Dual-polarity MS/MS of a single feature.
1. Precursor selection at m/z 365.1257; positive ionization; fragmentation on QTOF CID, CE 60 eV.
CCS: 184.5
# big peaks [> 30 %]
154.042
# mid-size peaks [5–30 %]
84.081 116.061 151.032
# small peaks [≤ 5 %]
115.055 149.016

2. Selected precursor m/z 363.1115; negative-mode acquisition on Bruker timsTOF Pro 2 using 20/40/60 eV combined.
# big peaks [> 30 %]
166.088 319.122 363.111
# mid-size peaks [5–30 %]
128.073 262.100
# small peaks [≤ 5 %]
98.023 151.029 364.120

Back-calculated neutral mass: 364.1184 from 365.1257 as [M+H]+, 364.1188 from 363.1115 as [M-H]-.
formula: C18H21ClN2O4
fragments: from the [M+H]+ precursor, 154.042 C8H9ClN+; 151.032 C9H8Cl+; 116.061 C9H8+; 115.055 C9H7+; 84.081 C5H10N+
smiles: CN1C(=O)CC(C(=O)N2CCCC(C(=O)O)C2)C1c1cccc(Cl)c1
name: 1-[2-(3-chlorophenyl)-1-methyl-5-oxopyrrolidine-3-carbonyl]piperidine-3-carboxylic acid
